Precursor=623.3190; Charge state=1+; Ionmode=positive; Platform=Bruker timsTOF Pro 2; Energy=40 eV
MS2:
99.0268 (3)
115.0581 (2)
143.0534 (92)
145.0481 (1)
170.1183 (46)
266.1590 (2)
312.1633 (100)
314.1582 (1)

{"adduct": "[2M+H]+", "formula": "C16H25NO3S", "precursor_ion": "C32H51N2O6S2+", "fragments": "312.1633 C16H26NO3S+, 170.1183 C9H16NO2+, 143.0534 C7H11OS+, 99.0268 C5H7S+", "smiles": "O=C(O)C1CC2CCCCC2N1C(=O)CC1CCSCC1"}
